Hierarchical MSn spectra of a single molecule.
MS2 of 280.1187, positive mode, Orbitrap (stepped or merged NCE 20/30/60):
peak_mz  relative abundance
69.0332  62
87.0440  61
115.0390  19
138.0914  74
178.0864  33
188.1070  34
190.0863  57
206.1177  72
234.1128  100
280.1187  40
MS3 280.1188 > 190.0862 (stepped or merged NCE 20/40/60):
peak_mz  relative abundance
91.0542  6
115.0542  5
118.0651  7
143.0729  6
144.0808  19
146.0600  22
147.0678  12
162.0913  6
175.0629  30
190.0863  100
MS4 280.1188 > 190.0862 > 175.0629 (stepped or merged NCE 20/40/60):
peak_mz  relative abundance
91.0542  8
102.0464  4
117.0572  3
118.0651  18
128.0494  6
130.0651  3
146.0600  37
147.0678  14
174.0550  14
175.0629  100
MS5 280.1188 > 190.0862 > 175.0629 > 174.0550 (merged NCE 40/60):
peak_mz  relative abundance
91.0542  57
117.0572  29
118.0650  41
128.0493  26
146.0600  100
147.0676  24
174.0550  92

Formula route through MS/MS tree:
C14H18NO5+ -(C3H6O3)-> C11H12NO2+ -(CH3)-> C10H9NO2+ -(H)-> C10H8NO2+
What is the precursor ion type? [M+H]+. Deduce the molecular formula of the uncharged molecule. C14H17NO5. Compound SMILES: Cc1ccc(NC(=O)C2CCC(C(=O)O)O2)c(C)c1O. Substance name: rac-(2R,5S)-5-[(3-hydroxy-2,4-dimethylphenyl)carbamoyl]oxolane-2-carboxylic acid.
